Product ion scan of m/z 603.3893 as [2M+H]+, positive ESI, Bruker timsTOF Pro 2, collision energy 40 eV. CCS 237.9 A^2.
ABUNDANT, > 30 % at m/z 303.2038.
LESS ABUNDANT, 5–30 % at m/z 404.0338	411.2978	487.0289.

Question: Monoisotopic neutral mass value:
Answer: 301.1903
Question: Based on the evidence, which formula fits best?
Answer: C16H23N5O
